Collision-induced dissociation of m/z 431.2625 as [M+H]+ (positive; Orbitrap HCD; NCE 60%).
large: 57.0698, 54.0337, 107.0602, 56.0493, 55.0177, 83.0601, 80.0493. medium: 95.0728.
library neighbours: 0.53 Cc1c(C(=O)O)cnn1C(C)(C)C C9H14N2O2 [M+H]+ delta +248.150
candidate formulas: C19H30N10O2 (-0.2 ppm), C16H39FN6O2S2 (-1.8 ppm), C22H37F2N2O2P (-2.0 ppm), C25H41Cl2F (-4.0 ppm), C18H35ClN8O2 (-4.5 ppm); 39 CHNOPSFCl formulas within 5 ppm
formula: C19H30N10O2
fragments: 107.0602 C6H7N2+, 57.0698 C4H9+
name: BTTAA
smiles: c1(CN(Cc2cn(CC(=O)O)nn2)Cc2cn(C(C)(C)C)nn2)cn(C(C)(C)C)nn1
